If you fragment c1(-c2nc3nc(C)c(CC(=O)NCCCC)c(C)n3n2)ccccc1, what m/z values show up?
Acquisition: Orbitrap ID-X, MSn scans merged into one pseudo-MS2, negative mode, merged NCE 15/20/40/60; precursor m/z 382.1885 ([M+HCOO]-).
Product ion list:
# above 30% of base peak
237.1143	336.1826
# 5-30%
44.9978	105.0459	222.0910	52.0191	93.0457
# below 5%
194.0848
